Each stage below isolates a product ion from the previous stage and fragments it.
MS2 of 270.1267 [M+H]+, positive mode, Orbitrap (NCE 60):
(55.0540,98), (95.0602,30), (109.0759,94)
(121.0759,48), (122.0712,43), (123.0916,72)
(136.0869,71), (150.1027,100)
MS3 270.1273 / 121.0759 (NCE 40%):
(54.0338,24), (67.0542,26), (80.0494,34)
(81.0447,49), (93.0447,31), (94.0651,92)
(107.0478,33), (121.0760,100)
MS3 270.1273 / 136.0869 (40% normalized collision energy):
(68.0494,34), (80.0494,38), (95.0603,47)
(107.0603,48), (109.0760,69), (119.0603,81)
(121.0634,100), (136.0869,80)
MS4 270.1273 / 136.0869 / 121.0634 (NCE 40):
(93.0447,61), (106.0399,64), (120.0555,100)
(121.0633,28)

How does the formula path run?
C12H20N3O2S+, minus C5H11NO2S gives C7H9N2+
C12H20N3O2S+, minus C5H10O2S gives C7H10N3+, minus CH3 gives C6H7N3+
Formula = C12H19N3O2S
Name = 5-(but-3-ene-1-sulfonyl)-1-methyl-1H,4H,5H,6H,7H,8H-pyrazolo[4,3-c]azepine
Smiles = C=CCCS(=O)(=O)N1CCCc2c(cnn2C)C1
